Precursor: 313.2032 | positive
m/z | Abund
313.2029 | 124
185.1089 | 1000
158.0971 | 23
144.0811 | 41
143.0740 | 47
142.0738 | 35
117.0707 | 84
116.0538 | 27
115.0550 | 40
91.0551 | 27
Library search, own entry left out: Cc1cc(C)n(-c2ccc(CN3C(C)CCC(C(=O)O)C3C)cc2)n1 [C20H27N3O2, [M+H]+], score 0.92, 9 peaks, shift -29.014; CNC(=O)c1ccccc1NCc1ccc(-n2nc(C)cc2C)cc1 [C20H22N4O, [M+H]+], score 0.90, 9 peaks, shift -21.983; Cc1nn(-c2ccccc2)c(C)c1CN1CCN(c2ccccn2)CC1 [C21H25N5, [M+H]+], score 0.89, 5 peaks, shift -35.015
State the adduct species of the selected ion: [M+H]+
Anyone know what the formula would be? C18H24N4O
Note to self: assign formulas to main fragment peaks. 185.1089 C12H13N2+, 143.0740 C10H9N+, 117.0707 C9H9+
What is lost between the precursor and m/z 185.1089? C6H12N2O
Diagnostic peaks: 91.0551 = benzyl/tropylium
Contained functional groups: amide; tertiary amine; benzene ring; pyrrolidine; pyrazole
What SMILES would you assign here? Cc1cc(C)n(-c2ccc(CN3CCC(CC(N)=O)C3)cc2)n1
Which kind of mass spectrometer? Bruker timsTOF Pro 2
Collision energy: 20/40/60 eV combined
Collision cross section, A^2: 183.9
